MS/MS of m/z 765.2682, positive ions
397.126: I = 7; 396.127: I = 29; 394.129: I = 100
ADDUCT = [2M+Na]+
FORMULA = C20H22ClN3O2
FRAGMENTS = 394.129 C20H22ClN3NaO2+
INSTRUMENT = Bruker timsTOF Pro 2
COLLISION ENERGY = 40 eV
CCS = 258.3
